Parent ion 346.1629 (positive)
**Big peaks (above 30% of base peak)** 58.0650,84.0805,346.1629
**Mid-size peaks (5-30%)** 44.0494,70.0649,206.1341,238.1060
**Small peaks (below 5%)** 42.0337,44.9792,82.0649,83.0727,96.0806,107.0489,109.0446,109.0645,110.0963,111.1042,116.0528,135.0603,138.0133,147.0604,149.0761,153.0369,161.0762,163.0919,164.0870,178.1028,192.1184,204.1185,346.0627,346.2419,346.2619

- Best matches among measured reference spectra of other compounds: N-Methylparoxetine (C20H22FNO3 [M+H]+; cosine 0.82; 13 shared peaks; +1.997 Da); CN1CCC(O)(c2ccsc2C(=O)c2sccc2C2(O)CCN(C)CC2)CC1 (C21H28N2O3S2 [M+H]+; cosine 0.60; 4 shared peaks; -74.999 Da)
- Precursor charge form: [M+H]+
- Which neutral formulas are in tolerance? C20H24FNOS (-1.9 ppm), C15H24F5NS (+1.9 ppm), C13H24N5O4P (-2.8 ppm), C14H24ClN5O3 (-3.3 ppm), C20H21F2NO2 (+4.6 ppm); 25 CHNOPSFCl formulas within 5 ppm
- Write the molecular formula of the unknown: C20H24FNOS
- What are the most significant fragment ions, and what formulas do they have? 238.1060 C13H17FNS+; 206.1341 C13H17FN+; 153.0369 C8H9OS+; 109.0446 C7H6F+; 84.0805 C5H10N+; 70.0649 C4H8N+; 58.0650 C3H8N+; 44.0494 C2H6N+
- Diagnostic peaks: 109.0446 = fluorobenzyl, 84.0805 = tetrahydropyridinium (piperidine type)
- Give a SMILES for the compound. COc1ccc(SCC2CN(C)CCC2c2ccc(F)cc2)cc1
- Instrument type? Orbitrap ID-X
- CE: merged NCE 20/45/60
